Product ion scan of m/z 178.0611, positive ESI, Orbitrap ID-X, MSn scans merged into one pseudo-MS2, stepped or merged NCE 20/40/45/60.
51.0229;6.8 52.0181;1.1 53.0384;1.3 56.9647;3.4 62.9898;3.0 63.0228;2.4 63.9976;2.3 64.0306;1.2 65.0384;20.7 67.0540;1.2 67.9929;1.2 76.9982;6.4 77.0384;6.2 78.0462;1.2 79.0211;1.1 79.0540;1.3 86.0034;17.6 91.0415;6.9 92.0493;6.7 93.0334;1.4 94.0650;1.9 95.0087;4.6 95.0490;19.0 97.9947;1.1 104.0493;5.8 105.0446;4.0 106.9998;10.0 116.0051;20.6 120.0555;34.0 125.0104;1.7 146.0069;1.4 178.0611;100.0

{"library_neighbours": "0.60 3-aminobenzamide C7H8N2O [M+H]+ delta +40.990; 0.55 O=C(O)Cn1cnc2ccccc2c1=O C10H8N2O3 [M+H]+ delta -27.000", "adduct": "[M+H]+", "candidate_formulas": "C8H7N3O2 (0.0 ppm)", "formula": "C8H7N3O2", "fragments": "120.0555 C6H6N3+; 77.0384 C6H5+", "smiles": "O=C(O)Cn1nnc2ccccc21"}
